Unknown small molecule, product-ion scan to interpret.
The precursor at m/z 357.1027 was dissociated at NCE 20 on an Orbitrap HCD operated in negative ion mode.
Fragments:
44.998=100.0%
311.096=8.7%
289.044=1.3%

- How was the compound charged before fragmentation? [M+HCOO]-
- Elemental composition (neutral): C16H16N4OS
- What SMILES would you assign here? Cn1cc(-c2cncc(CNC(=O)Cc3ccsc3)c2)cn1
